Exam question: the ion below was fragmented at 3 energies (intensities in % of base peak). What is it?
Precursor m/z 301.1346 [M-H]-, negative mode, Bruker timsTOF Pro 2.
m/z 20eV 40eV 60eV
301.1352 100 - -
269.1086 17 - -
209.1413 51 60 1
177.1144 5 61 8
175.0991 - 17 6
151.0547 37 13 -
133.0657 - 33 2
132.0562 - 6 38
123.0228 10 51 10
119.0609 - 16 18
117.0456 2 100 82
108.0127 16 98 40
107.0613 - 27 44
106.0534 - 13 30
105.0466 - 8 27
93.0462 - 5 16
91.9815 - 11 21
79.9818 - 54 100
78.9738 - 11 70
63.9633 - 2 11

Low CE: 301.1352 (C12H21N4O3S-) most intense. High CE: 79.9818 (H2NO2S-) most intense.
1. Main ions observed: 269.1086 C11H17N4O2S-; 209.1413 C10H17N4O-; 177.1144 C9H13N4-; 175.0991 C9H11N4-; 151.0547 C4H11N2O2S-; 132.0562 C7H6N3-; 123.0228 C2H7N2O2S-; 119.0609 C7H7N2-
2. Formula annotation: C12H22N4O3S
3. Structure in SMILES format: C1(c2ncc[nH]2)CC(OC)CN1CCNS(=O)(=O)CC
